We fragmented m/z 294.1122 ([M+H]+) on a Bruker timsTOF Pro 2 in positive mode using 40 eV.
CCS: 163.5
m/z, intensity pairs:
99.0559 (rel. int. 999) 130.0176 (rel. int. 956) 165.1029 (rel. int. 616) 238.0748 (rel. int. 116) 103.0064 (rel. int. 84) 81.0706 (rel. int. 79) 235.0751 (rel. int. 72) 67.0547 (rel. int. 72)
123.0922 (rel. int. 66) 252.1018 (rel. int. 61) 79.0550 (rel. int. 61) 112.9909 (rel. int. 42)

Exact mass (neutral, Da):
293.1043
Best-matching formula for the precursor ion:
C13H17ClN5O+
Can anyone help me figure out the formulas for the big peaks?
252.1018 C11H15ClN5+; 165.1029 C9H13N2O+; 130.0176 C4H5ClN3+; 123.0922 C7H11N2+; 99.0559 C4H7N2O+; 81.0706 C6H9+; 79.0550 C6H7+; 67.0547 C5H7+
Peak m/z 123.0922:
C7H11N2+
What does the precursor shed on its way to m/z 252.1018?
C2H2O
Which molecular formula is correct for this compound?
C13H16ClN5O
Count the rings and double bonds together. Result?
8
Structural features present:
aniline nitrogen, pyrimidine, aryl chloride
Structure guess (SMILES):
Cc1nnc(CC2CCC(Nc3ncc(Cl)cn3)C2)o1
